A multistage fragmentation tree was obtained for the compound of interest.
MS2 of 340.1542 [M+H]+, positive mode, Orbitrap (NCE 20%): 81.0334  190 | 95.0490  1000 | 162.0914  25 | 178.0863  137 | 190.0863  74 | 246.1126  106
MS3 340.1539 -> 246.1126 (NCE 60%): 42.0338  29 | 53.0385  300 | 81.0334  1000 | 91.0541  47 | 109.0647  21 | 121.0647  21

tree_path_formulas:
C20H22NO4+ -(C6H6O)-> C14H16NO3+
Q: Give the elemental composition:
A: C20H21NO4
Q: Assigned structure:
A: C(=O)(COc1cccc(C)c1)N(Cc1ccco1)Cc1ccc(C)o1
Q: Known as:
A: N-(furan-2-ylmethyl)-N-[(5-methylfuran-2-yl)methyl]-2-(3-methylphenoxy)acetamide
